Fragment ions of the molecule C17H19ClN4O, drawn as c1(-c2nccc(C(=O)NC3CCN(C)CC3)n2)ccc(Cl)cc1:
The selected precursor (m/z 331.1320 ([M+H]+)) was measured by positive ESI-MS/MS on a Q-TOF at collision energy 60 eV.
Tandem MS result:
+++ (> 30 %) | 98.097, 189.022
++ (5–30 %) | 96.081, 138.011, 162.010, 141.103, 191.037, 70.065, 83.074
+ (≤ 5 %) | 82.066, 68.050, 94.065
Ion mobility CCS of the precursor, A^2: 185.6
